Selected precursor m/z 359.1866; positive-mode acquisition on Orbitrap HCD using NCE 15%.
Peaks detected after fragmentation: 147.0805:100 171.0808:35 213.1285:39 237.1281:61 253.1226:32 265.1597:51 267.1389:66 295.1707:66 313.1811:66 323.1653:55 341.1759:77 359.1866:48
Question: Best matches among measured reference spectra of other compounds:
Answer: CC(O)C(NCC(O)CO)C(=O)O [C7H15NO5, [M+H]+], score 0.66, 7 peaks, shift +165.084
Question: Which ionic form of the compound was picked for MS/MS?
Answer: [M+H]+
Question: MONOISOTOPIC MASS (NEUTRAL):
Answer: 358.1780
Question: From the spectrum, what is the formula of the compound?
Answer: C21H26O5
Question: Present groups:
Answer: ketone, alcohol, steroid-type tetracycle
Question: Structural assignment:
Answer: C1CC(O)(C(=O)CO)C2(C)CC(=O)C3C(CCC4=CC(=O)C=CC43C)C12
Question: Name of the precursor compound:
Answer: prednisone
